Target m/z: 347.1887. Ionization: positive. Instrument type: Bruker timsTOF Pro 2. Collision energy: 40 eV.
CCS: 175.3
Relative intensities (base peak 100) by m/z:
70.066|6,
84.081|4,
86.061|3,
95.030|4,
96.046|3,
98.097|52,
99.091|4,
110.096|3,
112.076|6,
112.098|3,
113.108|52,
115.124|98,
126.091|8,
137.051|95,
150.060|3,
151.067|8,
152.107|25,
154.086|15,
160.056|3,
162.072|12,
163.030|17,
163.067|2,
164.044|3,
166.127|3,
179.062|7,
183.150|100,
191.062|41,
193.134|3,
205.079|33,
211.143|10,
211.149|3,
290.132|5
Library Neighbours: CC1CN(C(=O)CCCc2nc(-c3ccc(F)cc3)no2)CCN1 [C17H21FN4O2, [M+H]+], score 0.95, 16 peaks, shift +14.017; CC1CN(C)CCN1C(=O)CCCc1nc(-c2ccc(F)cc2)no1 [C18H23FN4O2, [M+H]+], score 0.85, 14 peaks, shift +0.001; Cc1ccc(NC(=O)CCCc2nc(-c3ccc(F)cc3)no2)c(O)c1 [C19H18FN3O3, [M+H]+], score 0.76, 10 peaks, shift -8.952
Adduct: [M+H]+
Formula: C18H23FN4O2
Precursor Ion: C18H24FN4O2+
Groups: amide, secondary amine, benzene ring, piperazine, aryl fluoride
Smiles: CC1CN(C(=O)CCCc2nc(-c3ccc(F)cc3)no2)CC(C)N1
